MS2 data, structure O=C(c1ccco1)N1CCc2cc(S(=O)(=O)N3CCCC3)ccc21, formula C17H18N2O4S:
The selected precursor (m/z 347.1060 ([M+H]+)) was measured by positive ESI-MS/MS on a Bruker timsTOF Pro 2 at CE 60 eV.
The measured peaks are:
strong (>30%): 95.0132 [C5H3O2+]
medium (5-30%): 129.0683 212.0707 [C13H10NO2+]
weak (<5%): 91.0538 [C7H7+] 127.0547 128.0633 154.0663 [C11H8N+] 211.0652 [C10H13NO2S+]
